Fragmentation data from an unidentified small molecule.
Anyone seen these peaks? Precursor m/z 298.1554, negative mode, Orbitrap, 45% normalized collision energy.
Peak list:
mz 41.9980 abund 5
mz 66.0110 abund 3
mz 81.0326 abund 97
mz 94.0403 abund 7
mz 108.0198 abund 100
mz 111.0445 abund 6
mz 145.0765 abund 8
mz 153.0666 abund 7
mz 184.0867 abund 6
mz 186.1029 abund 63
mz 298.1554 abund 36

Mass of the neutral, [M-H]- basis: 298.1554 + 1.0073 = 299.1627 Da
Of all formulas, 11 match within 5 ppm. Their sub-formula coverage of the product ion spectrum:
C17H21N3O2 -2.3 ppm, 100%
C8H23FN7O2P -2.7 ppm, 62%
C10H18FN9O +2.8 ppm, 96%
C10H21N9S -4.6 ppm, 39%
Record: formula C17H21N3O2; mass accuracy -2.3 ppm; RDBE 9; chosen by fragment support.
Proposed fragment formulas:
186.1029 C11H12N3-, loss of C6H8O2
184.0867 C11H10N3-, loss of C6H10O2
111.0445 C6H7O2-, loss of C11H13N3
108.0198 C4H2N3O-, loss of C13H18O
94.0403 C4H4N3-, loss of C13H16O2
81.0326 C3H3N3-, loss of C14H17O2
41.9980 CNO-, loss of C16H20N2O; cyanate
Which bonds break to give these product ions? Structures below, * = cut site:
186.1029 *Nc1ccnn1Cc1cccc(C)c1
184.0867 *Nc1ccnn1Cc1cccc(C)c1
111.0445 *C(=O)C1CCOCC1
108.0198 *C(=O)Nc1ccnn1*
ID: c1cnn(Cc2cccc(C)c2)c1NC(=O)C1CCOCC1  FORMULA: C17H21N3O2
